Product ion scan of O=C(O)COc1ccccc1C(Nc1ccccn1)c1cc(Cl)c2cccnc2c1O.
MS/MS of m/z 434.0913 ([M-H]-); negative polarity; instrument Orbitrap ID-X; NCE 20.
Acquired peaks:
#m/z;Abundance;assignment
178.0059;0.04;C9H5ClNO-
197.0713;0.10;C12H9N2O-
255.0765;0.07;C14H11N2O3-
282.0315;1.00;
296.0471;0.06;
340.0366;0.18;
